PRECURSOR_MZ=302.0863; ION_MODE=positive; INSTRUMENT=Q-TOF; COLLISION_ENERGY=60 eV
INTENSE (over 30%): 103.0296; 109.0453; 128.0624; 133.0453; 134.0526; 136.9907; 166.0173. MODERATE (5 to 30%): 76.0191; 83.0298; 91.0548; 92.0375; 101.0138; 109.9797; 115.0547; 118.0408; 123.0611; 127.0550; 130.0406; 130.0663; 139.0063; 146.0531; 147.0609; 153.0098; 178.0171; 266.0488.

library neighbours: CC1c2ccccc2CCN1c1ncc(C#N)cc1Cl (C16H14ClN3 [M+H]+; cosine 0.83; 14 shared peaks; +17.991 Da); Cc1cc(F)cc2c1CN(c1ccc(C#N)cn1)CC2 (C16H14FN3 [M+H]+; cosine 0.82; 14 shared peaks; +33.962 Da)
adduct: [M+H]+
formula: C16H13ClFN3
precursor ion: C16H14ClFN3+
fragments: 166.0173 C7H5ClN3+; 136.9907 C6H2ClN2+; 134.0526 C9H7F+; 133.0453 C9H6F+; 115.0547 C9H7+; 109.9797 C5HClN+; 109.0453 C7H6F+; 103.0296 C6H3N2+
diagnostic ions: 109.0453 = fluorobenzyl; 91.0548 = benzyl/tropylium
groups: nitrile; benzene ring; pyridine; aryl fluoride; aryl chloride
smiles: Cc1cc(F)cc2c1CN(c1ncc(C#N)cc1Cl)CC2
